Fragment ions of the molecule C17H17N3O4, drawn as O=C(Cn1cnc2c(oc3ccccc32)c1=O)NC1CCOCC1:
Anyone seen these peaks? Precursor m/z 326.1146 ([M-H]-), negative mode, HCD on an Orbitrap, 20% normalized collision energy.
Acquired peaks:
FAINT, up to 5% | 142.0300
MODERATE, 5 to 30% | 185.0358 [C10H5N2O2-]	217.0620	326.1154 [C17H16N3O4-]
INTENSE, over 30% | 199.0514 [C11H7N2O2-]
